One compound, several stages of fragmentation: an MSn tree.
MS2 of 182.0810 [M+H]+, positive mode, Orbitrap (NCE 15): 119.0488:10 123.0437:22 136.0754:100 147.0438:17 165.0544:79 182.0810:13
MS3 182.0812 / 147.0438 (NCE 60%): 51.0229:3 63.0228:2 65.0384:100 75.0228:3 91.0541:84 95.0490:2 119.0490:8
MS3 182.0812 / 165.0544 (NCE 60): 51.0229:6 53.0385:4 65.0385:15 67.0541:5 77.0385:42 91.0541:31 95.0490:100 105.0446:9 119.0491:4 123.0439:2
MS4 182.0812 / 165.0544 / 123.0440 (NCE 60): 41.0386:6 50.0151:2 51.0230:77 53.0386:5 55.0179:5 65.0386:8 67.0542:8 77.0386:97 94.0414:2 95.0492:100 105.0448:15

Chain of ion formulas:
C9H12NO3+, minus H5NO gives C9H7O2+
C9H12NO3+, minus H3N gives C9H9O3+, minus C2H2O gives C7H7O2+
formula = C9H11NO3
smiles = NC(Cc1ccc(O)cc1)C(=O)O
name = L-tyrosine
reported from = Caenorhabditis elegans, Vicia faba, among others
